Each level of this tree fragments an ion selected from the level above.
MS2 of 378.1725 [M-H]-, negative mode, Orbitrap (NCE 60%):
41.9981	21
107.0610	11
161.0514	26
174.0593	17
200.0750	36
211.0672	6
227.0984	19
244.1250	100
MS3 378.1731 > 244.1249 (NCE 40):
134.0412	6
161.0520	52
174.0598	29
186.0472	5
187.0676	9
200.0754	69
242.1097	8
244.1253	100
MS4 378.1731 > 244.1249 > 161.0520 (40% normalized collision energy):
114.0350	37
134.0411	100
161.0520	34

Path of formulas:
C21H21FN5O- -(C7H6N2O)-> C14H15FN3- -(C5H9N)-> C9H6FN2-
Q: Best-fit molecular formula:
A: C21H22FN5O
Q: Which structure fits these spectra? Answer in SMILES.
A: O=C(CCc1cncnc1)N1CCCCC1c1ncc(-c2cccc(F)c2)[nH]1
Q: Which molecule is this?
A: 1-{2-[4-(3-fluorophenyl)-1H-imidazol-2-yl]piperidin-1-yl}-3-(pyrimidin-5-yl)propan-1-one
